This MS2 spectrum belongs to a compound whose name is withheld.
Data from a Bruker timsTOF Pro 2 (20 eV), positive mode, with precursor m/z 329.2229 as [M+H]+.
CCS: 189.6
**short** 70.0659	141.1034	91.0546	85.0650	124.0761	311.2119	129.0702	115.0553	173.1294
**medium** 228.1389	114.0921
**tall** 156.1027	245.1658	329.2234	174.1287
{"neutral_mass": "328.2151", "precursor_ion": "C20H29N2O2+", "formula": "C20H28N2O2", "rdbe": "8", "groups": "amide, benzene ring, pyrrolidine", "smiles": "CC(C)CC(=O)NCCC(=O)N1CCCC1C=Cc1ccccc1"}
